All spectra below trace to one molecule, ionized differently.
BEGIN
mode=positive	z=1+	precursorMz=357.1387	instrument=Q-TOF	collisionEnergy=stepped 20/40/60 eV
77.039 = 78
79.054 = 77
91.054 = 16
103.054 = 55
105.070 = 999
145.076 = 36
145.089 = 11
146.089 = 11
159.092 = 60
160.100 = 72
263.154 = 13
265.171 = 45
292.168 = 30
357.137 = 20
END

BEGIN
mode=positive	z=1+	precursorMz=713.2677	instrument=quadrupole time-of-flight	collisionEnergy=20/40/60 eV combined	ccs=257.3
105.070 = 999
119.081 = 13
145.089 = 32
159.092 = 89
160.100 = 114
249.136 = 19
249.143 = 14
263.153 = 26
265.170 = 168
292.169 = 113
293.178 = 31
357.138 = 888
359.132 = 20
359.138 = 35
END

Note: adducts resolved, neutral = 356.1314 from 357.1387 as [M+H]+, 356.1302 from 713.2677 as [2M+H]+.
FORMULA: C18H20N4O2S
FRAGMENTS: from the [M+H]+ precursor, 105.070 C8H9+; 103.054 C8H7+; 79.054 C6H7+; 77.039 C6H5+
SMILES: Cc1ccc(CS(=O)(=O)Cc2nnnn2-c2c(C)cccc2C)cc1
NAME: 1-(2,6-dimethylphenyl)-5-{[(4-methylphenyl)methanesulfonyl]methyl}-1H-1,2,3,4-tetrazole
